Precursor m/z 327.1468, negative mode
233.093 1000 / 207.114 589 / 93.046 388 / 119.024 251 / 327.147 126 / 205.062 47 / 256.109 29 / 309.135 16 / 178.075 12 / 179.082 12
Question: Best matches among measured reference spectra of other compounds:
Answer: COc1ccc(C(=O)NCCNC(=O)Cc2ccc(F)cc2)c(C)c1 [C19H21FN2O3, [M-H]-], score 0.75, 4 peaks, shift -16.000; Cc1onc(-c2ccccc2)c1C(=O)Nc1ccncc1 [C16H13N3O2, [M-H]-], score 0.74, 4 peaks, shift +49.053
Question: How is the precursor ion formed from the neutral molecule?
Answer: [M-H]-
Question: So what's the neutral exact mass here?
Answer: 328.1535
Question: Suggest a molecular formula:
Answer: C17H20N4O3
Question: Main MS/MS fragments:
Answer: 233.093 C12H13N2O3-, 207.114 C11H15N2O2-, 205.062 C10H9N2O3-, 119.024 C6H3N2O-, 93.046 C5H5N2-
Question: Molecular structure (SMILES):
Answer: CCNc1ccc(C(=O)OCC)cc1NC(=O)Cc1cncnc1
Question: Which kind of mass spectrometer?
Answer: Bruker timsTOF Pro 2
Question: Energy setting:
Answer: 20 eV
Question: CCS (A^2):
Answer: 184.3
